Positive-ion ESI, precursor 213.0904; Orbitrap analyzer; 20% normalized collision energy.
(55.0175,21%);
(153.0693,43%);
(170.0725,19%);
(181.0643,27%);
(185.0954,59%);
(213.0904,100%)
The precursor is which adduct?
[M+H-H2O]+
Molecular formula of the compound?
C14H14O3
Fragmentation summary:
185.0954 C13H13O+; 181.0643 C13H9O+; 170.0725 C12H10O+; 153.0693 C12H9+; 55.0175 C3H3O+
What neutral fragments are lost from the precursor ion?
CO (carbon monoxide) to 185.0954, CH4O (methanol) to 181.0643
Where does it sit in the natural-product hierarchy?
Shikimates and Phenylpropanoids / Styrylpyrones
What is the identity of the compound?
Kawain
Annotation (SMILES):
c1ccccc1C=CC1CC(OC)=CC(=O)O1
Which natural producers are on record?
Piper methysticum, Piper majusculum, Piper peltatum and others
